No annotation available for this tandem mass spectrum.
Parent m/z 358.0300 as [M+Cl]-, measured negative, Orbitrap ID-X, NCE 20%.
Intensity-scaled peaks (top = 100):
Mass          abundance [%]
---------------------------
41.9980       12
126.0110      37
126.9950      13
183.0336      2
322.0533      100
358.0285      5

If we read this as [M+Cl]-, the neutral should be 358.0300 - 34.9694 = 323.0606 Da.
My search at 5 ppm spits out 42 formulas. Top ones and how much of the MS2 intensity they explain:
C15H11F2NO5 +0.2 ppm, 100%
C13H14ClN5OS -0.5 ppm, 100%
C10H9N7O6 -2.6 ppm, 100%
C18H10FNO4 +3.8 ppm, 100%
C16H7F2N5O -3.9 ppm, 100%
The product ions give C13H14ClN5OS and C10H9N7O6 the same support; formula: C13H14ClN5OS (-0.5 ppm, RDBE 9).
Going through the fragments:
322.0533 C13H13ClN5OS-, loss of hydrogen chloride (ClH)
126.0110 C6H5ClN-, loss of C7H9ClN4OS
41.9980 CNO-, loss of C12H14Cl2N4S; cyanate
Annotation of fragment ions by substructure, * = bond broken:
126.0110 *Nc1cccc(Cl)c1
Pretty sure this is Cc1nnc(N2CC(NC(=O)Nc3cccc(Cl)c3)C2)s1 - formula checks out as C13H14ClN5OS.
